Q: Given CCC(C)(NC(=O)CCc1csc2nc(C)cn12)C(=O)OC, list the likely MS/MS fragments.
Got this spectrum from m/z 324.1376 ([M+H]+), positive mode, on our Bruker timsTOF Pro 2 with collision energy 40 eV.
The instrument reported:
tall [above 30% of base peak]:
151.0330 / 165.0486 / 166.0559 / 193.0435 / 264.1169
medium [5-30%]:
72.0813 / 133.0761 / 195.0406 / 210.0705 / 324.1384
short [below 5%]:
115.0326
CCS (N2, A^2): 173.5
